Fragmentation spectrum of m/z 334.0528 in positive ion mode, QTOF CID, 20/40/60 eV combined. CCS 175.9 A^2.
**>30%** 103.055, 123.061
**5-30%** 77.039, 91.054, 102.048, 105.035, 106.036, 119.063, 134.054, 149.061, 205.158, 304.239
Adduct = [M+H]+
Neutral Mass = 333.0447
Precursor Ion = C14H12F4NO2S+
Fragments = 123.061 C8H8F+, 103.055 C8H7+, 91.054 C7H7+, 77.039 C6H5+
Diagnostic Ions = 91.054 = benzyl/tropylium; 77.039 = phenyl
Formula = C14H11F4NO2S
Rdbe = 8
Groups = sulfonamide, benzene ring, aryl fluoride
Smiles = O=S(=O)(NCCc1ccccc1F)c1ccc(F)c(F)c1F
